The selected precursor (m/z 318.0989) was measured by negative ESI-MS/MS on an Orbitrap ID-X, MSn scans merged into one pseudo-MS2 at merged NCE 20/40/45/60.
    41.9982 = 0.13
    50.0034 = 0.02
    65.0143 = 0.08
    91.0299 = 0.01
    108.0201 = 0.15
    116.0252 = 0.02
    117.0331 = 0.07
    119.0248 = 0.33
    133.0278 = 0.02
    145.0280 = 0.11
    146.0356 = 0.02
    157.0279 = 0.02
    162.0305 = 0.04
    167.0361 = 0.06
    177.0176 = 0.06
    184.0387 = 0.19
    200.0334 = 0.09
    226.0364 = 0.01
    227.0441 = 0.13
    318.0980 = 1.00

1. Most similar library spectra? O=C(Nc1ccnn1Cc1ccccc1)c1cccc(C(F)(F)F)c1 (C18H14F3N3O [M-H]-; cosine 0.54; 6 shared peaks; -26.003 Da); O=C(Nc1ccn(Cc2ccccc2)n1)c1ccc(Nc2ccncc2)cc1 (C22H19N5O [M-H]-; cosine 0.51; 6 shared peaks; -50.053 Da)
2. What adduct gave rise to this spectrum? [M-H]-
3. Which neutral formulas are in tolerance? C9H17N7O4S (-0.3 ppm), C17H13N5O2 (-2.3 ppm), C14H19F2NO3S (+2.5 ppm), C10H18F4N3O2P (-3.4 ppm), C14H22FNO2S2 (-4.5 ppm); 24 CHNOPSFCl formulas within 5 ppm
4. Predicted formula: C17H13N5O2
5. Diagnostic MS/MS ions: 41.9982 = cyanate
6. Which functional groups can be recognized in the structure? benzene ring, pyridine, pyrazole, pyrimidine
7. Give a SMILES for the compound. O=c1nc(Oc2cnn(Cc3ccccc3)c2)[nH]c2cnccc12
